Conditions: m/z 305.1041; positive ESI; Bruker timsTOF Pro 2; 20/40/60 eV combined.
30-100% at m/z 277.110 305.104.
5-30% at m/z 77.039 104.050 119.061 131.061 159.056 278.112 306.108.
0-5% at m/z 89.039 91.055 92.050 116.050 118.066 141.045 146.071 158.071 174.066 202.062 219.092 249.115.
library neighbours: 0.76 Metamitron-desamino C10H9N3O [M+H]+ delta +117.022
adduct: [M+H]+
formula: C17H12N4O2
precursor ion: C17H13N4O2+
smiles: Cc1cccc2c1[nH]c(=O)n1nc(-c3ccccc3)c(=O)nc21
